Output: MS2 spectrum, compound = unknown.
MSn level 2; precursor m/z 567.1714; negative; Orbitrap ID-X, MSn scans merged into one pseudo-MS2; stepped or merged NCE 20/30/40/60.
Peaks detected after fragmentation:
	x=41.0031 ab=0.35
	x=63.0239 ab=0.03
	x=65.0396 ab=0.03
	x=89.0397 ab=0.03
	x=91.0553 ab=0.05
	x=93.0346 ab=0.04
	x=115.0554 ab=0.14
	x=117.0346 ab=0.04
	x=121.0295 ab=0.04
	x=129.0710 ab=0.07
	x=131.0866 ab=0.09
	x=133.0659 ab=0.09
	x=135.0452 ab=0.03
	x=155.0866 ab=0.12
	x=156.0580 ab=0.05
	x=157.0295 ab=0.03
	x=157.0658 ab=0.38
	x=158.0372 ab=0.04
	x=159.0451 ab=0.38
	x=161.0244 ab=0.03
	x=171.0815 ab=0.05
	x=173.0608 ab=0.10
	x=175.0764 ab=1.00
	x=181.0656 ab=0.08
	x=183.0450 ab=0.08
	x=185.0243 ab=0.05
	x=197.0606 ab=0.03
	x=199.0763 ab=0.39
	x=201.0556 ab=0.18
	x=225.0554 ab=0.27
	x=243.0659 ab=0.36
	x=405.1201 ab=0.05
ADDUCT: [M-H]-
FORMULA: C26H32O14
SMILES: OCC1OC(Oc2cc(O)cc(C=Cc3ccc(OC4OC(CO)C(O)C(O)C4O)cc3O)c2)C(O)C(O)C1O
NAME: Mulberroside A
MAIN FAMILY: Moraceae
